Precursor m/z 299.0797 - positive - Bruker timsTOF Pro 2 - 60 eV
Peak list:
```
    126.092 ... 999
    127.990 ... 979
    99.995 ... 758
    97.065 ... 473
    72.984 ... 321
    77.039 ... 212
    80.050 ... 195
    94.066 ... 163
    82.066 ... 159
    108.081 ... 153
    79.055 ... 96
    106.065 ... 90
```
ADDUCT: [M+H]+
FORMULA: C13H15ClN2O4
RDBE: 7
SMILES: O=C(c1cc(Cl)c[nH]1)N1CC2COCCC2(C(=O)O)C1
